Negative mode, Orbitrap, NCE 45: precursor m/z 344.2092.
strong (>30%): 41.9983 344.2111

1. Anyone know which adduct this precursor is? [M-H]-
2. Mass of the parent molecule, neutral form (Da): 345.2165
3. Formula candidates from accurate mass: C18H27N5O2 (0.0 ppm), C9H29FN9O2P (-0.3 ppm), C17H31NO6 (+3.9 ppm); 11 CHNOPSFCl formulas within 5 ppm
4. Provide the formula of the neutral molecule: C18H27N5O2
5. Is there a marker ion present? 41.9983 = cyanate
6. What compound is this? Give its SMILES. CC(C)(C)c1cc(N2CCCC3(C2)NC(=O)NC3=O)nc(C(C)C)n1
